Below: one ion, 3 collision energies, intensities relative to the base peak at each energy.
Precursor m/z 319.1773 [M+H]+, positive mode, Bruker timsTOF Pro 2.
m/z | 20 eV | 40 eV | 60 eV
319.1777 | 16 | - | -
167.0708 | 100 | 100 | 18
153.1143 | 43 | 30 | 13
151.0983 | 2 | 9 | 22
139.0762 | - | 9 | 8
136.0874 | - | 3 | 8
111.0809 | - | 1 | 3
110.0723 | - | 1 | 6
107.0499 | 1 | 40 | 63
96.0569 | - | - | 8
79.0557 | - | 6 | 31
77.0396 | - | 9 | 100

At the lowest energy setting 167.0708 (C9H11O3+) is the base peak; at the highest, 77.0396 (C6H5+) is.
{"fragments": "167.0708 C9H11O3+; 153.1143 C7H13N4+; 151.0983 C7H11N4+; 107.0499 C7H7O+; 79.0557 C6H7+; 77.0396 C6H5+", "formula": "C16H22N4O3", "smiles": "COC(=O)c1oc(C(C)N2CCC(c3nnc[nH]3)CC2)cc1C"}
